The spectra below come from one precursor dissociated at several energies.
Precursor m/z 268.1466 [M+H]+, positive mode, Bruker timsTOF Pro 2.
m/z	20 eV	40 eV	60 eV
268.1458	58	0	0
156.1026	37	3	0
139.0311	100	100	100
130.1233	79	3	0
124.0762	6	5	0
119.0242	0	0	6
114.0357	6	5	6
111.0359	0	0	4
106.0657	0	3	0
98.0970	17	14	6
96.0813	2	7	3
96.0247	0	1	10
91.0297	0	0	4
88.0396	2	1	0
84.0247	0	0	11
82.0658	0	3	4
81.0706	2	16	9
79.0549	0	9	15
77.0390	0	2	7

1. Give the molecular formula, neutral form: C13H18FN3O2
2. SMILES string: COCC1CCN(C(=O)Nc2ccncc2F)CC1
